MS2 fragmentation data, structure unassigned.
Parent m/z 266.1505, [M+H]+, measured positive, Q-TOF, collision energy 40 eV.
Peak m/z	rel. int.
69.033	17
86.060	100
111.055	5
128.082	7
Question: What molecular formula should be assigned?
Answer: C13H19N3O3
Question: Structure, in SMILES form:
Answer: C1(c2noc(C(C)C)n2)COCCN1C(=O)C1CC1
